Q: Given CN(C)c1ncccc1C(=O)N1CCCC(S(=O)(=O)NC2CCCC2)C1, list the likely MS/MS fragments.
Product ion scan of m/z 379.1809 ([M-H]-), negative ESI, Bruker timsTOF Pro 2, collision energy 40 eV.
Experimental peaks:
(63.9635,20) (64.9708,9) (148.0441,100)
Ion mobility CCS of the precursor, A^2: 189.9
